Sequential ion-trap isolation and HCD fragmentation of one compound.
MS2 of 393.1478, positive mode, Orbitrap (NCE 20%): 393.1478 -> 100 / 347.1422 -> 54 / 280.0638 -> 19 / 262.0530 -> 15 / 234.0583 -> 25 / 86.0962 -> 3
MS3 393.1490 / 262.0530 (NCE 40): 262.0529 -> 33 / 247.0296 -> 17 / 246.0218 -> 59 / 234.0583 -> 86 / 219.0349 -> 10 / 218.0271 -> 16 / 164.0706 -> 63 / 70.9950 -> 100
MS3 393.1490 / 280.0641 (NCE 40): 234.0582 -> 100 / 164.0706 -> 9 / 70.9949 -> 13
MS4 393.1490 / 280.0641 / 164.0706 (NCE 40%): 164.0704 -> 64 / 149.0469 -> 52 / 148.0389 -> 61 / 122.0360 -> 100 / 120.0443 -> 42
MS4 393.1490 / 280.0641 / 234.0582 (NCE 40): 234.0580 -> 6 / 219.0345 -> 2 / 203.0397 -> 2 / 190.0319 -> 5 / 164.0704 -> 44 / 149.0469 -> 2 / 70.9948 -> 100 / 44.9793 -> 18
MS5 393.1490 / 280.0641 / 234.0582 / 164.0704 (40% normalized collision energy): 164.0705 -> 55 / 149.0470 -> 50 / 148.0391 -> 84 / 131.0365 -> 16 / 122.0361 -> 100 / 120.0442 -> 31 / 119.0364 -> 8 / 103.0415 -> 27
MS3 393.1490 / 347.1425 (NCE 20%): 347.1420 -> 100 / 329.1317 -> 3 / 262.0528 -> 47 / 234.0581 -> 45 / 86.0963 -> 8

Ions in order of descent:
C19H25N2O5S+, minus C6H13NO2 gives C13H12NO3S+
C19H25N2O5S+, minus CH2O2 gives C18H23N2O3S+
1. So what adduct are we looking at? [M+H]+
2. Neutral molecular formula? C19H24N2O5S
3. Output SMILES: COc1c(OC)cccc1-c1nc(CC(=O)NC(CC(C)C)C(=O)O)cs1
